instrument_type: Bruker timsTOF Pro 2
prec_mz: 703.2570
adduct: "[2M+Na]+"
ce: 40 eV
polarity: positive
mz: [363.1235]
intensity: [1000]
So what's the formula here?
C18H17FN4O2
